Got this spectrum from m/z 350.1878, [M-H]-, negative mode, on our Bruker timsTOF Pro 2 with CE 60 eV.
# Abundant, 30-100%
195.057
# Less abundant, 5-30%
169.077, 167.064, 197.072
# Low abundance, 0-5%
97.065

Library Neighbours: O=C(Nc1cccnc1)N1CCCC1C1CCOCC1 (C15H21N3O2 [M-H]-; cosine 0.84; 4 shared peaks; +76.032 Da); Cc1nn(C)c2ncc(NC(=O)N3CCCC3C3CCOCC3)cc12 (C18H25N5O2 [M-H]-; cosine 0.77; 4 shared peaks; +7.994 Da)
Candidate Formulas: C21H25N3O2 (+1.1 ppm), C15H27F2N3O4 (-5.4 ppm), C14H30N3O5P (+7.9 ppm), C17H21N9 (+8.8 ppm), C16H23F2N7 (-9.2 ppm); 32 CHNOPSFCl formulas within 10 ppm
Formula: C21H25N3O2
Fragments: 195.057 C12H7N2O-, 169.077 C11H9N2-, 167.064 C11H7N2-
Smiles: O=C(Nc1ccnc(-c2ccccc2)c1)N1CCCC2(CCOCC2)C1
